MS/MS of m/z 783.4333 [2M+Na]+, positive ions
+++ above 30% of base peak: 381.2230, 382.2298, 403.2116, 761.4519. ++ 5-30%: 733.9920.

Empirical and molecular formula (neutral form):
C22H28N4O2
Which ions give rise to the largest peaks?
403.2116 C22H28N4NaO2+
Instrument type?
Bruker timsTOF Pro 2
Collision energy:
20 eV
